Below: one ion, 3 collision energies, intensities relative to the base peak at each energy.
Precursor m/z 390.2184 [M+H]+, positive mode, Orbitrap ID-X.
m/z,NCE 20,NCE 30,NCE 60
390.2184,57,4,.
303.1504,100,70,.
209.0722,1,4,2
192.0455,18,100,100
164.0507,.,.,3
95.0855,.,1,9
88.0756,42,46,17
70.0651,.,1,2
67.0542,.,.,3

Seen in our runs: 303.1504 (C17H20FN2O2+) tops the low-energy scan, 192.0455 (C10H7FNO2+) tops the high-energy scan.
1. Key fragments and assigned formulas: 303.1504 C17H20FN2O2+, 192.0455 C10H7FNO2+, 88.0756 C4H10NO+
2. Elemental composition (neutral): C21H28FN3O3
3. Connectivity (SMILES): O=C1CCc2cc(C(=O)NCC3(N4CCOCC4)CCCCC3)c(F)cc2N1
